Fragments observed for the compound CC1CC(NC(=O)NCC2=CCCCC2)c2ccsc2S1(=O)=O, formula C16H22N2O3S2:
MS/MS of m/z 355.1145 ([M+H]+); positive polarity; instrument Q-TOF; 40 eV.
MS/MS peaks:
| m/z (Th) | Abundance |
| ---: | ---: |
| 79.0539 | 3 |
| 91.0546 | 5 |
| 95.0863 | 26 |
| 97.0115 | 15 |
| 103.0537 | 4 |
| 112.1130 | 10 |
| 123.0260 | 3 |
| 129.9774 | 2 |
| 135.0270 | 34 |
| 136.0354 | 100 |
| 137.0418 | 84 |
| 139.9629 | 3 |
| 139.9766 | 13 |
| 155.1184 | 4 |
| 156.9788 | 33 |
| 157.9734 | 9 |
| 201.0030 | 3 |
| 218.0307 | 4 |
